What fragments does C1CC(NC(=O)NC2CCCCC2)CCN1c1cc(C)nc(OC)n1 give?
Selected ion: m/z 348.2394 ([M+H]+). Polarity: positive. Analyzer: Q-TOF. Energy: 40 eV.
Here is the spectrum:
peak_mz	Rel. Int. [%]	Annotation
152.082	18	C7H10N3O+
178.098	3	C9H12N3O+
206.129	18	C11H16N3O+
223.156	7	C11H19N4O+
249.136	100	C12H17N4O2+
